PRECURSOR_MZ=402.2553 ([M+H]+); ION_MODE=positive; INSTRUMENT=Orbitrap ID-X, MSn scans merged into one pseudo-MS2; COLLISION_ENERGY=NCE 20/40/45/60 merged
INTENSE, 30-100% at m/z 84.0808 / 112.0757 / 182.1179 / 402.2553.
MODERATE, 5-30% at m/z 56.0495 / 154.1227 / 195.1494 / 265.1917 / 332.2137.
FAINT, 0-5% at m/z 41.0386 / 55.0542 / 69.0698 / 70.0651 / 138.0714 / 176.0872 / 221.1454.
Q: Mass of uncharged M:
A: 401.2479
Q: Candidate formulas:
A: C15H34ClF2N7O (-0.3 ppm), C23H32FN3O2 (+0.4 ppm), C24H36NO2P (-0.9 ppm), C13H30F3N9O2 (+1.4 ppm), C22H37ClFNO2 (-4.1 ppm); 22 CHNOPSFCl formulas within 5 ppm
Q: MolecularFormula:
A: C23H32FN3O2
Q: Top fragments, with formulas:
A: 332.2137 C19H27FN3O+, 265.1917 C15H25N2O2+, 195.1494 C11H19N2O+, 182.1179 C10H16NO2+, 154.1227 C9H16NO+, 112.0757 C6H10NO+, 84.0808 C5H10N+, 56.0495 C3H6N+
Q: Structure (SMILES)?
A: CCCC(=O)N1CCCC(C(=O)N2CCC(N3CCc4cc(F)ccc43)CC2)C1
